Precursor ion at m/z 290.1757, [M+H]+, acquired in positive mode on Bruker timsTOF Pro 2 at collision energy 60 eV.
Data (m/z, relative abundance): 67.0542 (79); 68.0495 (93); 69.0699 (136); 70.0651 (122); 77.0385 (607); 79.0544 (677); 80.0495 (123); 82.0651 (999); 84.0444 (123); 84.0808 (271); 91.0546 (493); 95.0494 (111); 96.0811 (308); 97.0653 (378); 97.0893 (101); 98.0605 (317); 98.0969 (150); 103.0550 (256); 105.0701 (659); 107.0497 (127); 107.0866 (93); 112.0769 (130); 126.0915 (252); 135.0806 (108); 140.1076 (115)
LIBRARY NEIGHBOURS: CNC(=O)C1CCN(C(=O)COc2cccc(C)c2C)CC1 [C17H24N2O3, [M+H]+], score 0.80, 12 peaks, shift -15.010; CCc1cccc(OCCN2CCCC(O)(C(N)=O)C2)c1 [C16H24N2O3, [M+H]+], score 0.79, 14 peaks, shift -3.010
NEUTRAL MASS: 289.1678
FORMULA: C17H23NO3
PRECURSOR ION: C17H24NO3+
FRAGMENTS: 105.0701 C8H9+, 91.0546 C7H7+, 82.0651 C5H8N+, 79.0544 C6H7+, 77.0385 C6H5+
DIAGNOSTIC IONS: 77.0385 = phenyl
SMILES: C1COCC12CCN(C(=O)COc1cc(C)cc(C)c1)C2
NAME: 2-(3,5-dimethylphenoxy)-1-{2-oxa-7-azaspiro[4.4]nonan-7-yl}ethan-1-one
